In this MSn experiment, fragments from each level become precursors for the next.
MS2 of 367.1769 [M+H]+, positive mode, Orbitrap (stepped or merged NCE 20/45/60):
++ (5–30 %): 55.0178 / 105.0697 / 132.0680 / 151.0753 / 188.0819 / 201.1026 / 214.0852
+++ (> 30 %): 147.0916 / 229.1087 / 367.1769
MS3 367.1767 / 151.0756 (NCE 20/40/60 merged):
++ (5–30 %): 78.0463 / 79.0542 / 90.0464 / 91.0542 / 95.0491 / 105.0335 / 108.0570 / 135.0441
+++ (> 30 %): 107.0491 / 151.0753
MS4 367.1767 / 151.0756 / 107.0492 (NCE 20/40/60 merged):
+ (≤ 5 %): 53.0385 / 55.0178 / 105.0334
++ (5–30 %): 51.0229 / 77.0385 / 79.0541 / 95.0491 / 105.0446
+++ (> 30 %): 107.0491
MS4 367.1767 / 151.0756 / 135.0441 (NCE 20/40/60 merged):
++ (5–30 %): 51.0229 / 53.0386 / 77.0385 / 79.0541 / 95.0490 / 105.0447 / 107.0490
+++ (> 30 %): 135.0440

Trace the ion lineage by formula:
C20H23N4O3+, minus C11H12N4O gives C9H11O2+, minus C2H4O gives C7H7O+
C20H23N4O3+, minus C11H12N4O gives C9H11O2+, minus CH4 gives C8H7O2+
- What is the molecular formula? C20H22N4O3
- Report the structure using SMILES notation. COc1ccc(Cc2n[nH]c(Nc3cc(C)cc(C)c3)nc2=O)cc1OC
